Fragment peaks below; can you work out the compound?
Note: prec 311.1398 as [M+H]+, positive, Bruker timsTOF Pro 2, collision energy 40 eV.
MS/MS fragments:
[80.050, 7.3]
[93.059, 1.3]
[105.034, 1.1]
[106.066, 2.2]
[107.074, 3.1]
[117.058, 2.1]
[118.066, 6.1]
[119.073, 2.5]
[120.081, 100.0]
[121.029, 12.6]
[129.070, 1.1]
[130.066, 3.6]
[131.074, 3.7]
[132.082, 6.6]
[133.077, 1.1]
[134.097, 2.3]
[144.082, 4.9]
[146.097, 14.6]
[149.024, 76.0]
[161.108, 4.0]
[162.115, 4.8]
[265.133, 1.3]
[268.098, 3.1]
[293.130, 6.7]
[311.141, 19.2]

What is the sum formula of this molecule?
C18H18N2O3
Structural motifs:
carboxylic acid, amide, benzene ring, pyridine, piperidine
Deduced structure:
c1cc(C(=O)N2CCC(c3ccncc3)CC2)ccc1C(=O)O
Which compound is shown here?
4-[4-(pyridin-4-yl)piperidine-1-carbonyl]benzoic acid
